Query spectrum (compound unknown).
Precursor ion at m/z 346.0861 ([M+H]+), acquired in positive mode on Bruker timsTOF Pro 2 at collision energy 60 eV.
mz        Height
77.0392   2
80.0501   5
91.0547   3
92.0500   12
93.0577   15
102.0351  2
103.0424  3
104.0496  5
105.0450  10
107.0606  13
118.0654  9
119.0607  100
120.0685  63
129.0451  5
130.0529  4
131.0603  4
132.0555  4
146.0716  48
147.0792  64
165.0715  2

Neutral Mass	345.0783
Precursor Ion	C16H16N3O4S+
Fragments	146.0716 C8H8N3+, 129.0451 C8H5N2+, 119.0607 C7H7N2+
Diagnostic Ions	91.0547 = benzyl/tropylium; 77.0392 = phenyl
Formula	C16H15N3O4S
Rdbe	11
Groups	carboxylic acid, aniline nitrogen, sulfonamide, benzene ring, pyrazole
Name	2-{4-[(4-methyl-1H-indazol-6-yl)sulfamoyl]phenyl}acetic acid
Smiles	Cc1cc(NS(=O)(=O)c2ccc(CC(=O)O)cc2)cc2[nH]ncc12
